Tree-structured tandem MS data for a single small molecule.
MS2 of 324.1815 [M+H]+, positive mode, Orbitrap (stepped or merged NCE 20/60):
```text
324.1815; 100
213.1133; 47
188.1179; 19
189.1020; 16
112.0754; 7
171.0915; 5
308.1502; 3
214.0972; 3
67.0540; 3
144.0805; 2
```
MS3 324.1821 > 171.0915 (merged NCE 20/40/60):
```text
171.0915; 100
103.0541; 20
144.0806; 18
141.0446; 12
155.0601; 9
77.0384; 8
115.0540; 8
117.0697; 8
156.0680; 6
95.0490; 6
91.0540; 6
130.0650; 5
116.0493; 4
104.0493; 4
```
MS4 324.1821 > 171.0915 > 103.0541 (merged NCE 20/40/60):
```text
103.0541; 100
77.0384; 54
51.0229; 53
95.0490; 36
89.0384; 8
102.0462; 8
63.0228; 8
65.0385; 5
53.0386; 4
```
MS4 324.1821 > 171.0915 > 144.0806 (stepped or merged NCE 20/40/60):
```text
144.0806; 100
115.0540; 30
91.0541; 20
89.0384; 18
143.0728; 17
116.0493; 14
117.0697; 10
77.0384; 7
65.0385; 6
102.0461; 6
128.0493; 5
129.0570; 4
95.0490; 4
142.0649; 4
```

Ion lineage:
C18H22N5O+ -(C7H11N3O)-> C11H11N2+ -(CHN)-> C10H10N+
Q: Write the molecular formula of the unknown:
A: C18H21N5O
Q: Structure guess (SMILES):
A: Cc1cc2nc(Nc3nc(=O)cc(C(C)C)[nH]3)nc(C)c2cc1C
